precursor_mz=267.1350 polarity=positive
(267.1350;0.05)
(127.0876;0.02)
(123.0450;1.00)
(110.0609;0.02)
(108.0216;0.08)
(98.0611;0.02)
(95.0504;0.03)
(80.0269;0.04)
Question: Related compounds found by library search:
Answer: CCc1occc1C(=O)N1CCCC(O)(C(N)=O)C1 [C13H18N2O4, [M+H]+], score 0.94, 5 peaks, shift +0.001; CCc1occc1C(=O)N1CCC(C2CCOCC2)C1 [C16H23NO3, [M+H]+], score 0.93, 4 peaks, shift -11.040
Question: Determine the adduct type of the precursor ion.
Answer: [M+H]+
Question: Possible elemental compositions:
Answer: C11H23O5P (-2.2 ppm), C13H18N2O4 (+4.0 ppm), C8H16F2N6O2 (-9.6 ppm); 17 CHNOPSFCl formulas within 10 ppm
Question: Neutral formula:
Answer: C13H18N2O4
Question: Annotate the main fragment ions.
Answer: 123.0450 C7H7O2+, 108.0216 C6H4O2+, 80.0269 C5H4O+
Question: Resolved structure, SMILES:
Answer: CCc1occc1C(=O)N1CCC(O)(C(N)=O)CC1
Question: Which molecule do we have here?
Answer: 1-(2-ethylfuran-3-carbonyl)-4-hydroxypiperidine-4-carboxamide
Question: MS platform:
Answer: Bruker timsTOF Pro 2
Question: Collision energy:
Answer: stepped 20/40/60 eV
